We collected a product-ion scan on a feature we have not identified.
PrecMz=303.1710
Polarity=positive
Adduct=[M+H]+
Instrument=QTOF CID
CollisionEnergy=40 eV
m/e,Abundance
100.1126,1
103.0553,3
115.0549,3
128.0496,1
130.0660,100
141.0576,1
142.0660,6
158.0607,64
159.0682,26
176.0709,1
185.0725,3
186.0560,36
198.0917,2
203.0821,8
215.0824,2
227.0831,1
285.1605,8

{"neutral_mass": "302.1630", "precursor_ion": "C17H23N2O3+", "fragments": "285.1605 C17H21N2O2+, 186.0560 C11H8NO2+, 159.0682 C10H9NO+, 158.0607 C10H8NO+, 130.0660 C9H8N+", "neutral_losses": "H2O (water) to 285.1605", "formula": "C17H22N2O3", "rdbe": "8", "groups": "amide; alcohol; benzene ring; pyridine", "smiles": "Cc1c(C(=O)NCC(C)(O)C(C)C)c2ccccc2[nH]c1=O"}
